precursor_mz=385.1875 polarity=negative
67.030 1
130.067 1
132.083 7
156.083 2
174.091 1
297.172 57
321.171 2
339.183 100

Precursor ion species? [M+HCOO]-
Which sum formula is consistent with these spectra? C19H24N4O2
Major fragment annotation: 339.183 C19H23N4O2-, 297.172 C17H21N4O-, 132.083 C9H10N-
Structural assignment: CC(=O)N1Cc2ccccc2CC1C(=O)NCC(C)Cn1cccn1
Which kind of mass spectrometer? Bruker timsTOF Pro 2
Energy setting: 20/40/60 eV combined
Collision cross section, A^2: 191.3
